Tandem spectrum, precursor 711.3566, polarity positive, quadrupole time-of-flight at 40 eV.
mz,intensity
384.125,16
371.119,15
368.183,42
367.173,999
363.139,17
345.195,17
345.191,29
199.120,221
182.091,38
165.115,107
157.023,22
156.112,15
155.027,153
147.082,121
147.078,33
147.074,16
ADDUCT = [2M+Na]+
FORMULA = C18H24N4O3
RDBE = 9
GROUPS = methoxy; urea; benzene ring
SMILES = c1ccc(OC)c2c1C(NC(=O)NCCc1nc(C(C)C)no1)CC2
NAME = 3-(4-methoxy-2,3-dihydro-1H-inden-1-yl)-1-{2-[3-(propan-2-yl)-1,2,4-oxadiazol-5-yl]ethyl}urea
